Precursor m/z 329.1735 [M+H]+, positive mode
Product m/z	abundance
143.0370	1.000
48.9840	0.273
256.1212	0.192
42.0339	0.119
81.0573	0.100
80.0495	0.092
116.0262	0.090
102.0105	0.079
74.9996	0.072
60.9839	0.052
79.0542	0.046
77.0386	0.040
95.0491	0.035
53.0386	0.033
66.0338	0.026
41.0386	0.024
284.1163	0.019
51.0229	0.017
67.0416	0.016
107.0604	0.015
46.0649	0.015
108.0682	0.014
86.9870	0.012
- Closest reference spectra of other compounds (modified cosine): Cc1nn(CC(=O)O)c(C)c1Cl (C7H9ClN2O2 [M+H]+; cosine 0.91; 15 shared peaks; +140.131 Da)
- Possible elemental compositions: C15H25ClN4O2 (-1.2 ppm), C11H23F3N6S (+1.6 ppm), C12H28N2O6S (-1.8 ppm), C13H29FN2O2S2 (+2.4 ppm), C11H26FN4O4P (-4.1 ppm); 20 CHNOPSFCl formulas within 5 ppm
- What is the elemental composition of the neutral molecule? C15H25ClN4O2
- Suggested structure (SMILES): Cc1nn(CC(=O)NC(CC(C)C)C(=O)N(C)C)c(C)c1Cl
- Which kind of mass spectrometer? Orbitrap ID-X, MSn scans merged into one pseudo-MS2
- Collision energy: merged NCE 15/20/30/40/60
